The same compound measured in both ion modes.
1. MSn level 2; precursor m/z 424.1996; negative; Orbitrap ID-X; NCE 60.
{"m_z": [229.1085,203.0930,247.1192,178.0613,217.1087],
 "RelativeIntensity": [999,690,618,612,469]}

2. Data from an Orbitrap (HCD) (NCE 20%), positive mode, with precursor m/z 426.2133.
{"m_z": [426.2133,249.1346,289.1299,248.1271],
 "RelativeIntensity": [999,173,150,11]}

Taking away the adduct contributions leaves 425.2069 from 424.1996 as [M-H]-; 425.2060 from 426.2133 as [M+H]+.
Q: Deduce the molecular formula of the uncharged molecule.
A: C22H27N5O4
Q: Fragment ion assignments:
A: from the [M+H]+ precursor, 289.1299 C14H17N4O3+, 249.1346 C12H17N4O2+
Q: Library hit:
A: 2-[5,6-DIMETHYL-2-(MORPHOLIN-4-YL)-4-OXO-3H,4H,5H-PYRROLO[3,2-D]PYRIMIDIN-3-YL]-N-(4-ETHOXYPHENYL)ACETAMIDE
Q: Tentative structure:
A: CCOc1ccc(NC(=O)Cn2c(N3CCOCC3)nc3cc(C)n(C)c3c2=O)cc1
